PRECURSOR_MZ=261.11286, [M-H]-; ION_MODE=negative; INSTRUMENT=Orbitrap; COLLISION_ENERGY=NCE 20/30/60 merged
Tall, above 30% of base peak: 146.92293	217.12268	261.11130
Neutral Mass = 262.1205
Fragments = 217.12268 C14H17O2-
Neutral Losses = CO2 (carbon dioxide) to 217.12268
Formula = C15H18O4
Rdbe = 7
Class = Terpene lactones
Smiles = C1C2OC(=O)C(=C)C2CC2C(C)=CC(=O)C(O)C12C
Name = 8-hydroxy-5,8a-dimethyl-3-methylidene-3a,4,4a,8,9,9a-hexahydrobenzo[f][1]benzofuran-2,7-dione
Reported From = Helianthus grosseserratus
